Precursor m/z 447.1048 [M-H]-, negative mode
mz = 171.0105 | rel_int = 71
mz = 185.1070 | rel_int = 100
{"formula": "C21H24N2O5S2", "groups": "sulfone; methoxy; secondary amine; benzene ring; indole", "smiles": "COc1ccc(S(=O)(=O)C2CS(=O)(=O)CC2NCCc2c[nH]c3ccccc23)cc1", "instrument": "Orbitrap ID-X", "collision_energy": "60% (normalized)"}
